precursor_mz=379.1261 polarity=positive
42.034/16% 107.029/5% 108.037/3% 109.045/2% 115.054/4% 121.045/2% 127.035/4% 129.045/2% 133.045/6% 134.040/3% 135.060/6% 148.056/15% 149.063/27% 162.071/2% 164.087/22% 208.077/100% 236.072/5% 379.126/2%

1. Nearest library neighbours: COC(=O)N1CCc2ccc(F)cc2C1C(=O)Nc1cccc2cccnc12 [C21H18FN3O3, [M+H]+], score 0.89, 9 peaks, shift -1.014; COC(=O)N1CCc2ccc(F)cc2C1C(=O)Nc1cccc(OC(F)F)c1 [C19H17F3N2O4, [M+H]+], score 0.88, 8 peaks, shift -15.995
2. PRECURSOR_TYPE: [M+H]+
3. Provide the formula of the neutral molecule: C19H17F3N2O3
4. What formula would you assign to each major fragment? 208.077 C11H11FNO2+, 164.087 C10H11FN+, 149.063 C9H8FN+, 148.056 C9H7FN+, 42.034 C2H4N+
5. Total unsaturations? 11
6. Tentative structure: COC(=O)N1CCc2ccc(F)cc2C1C(=O)NCc1c(F)cccc1F
7. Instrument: Orbitrap ID-X, MSn scans merged into one pseudo-MS2
8. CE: stepped or merged NCE 15/20/40/60
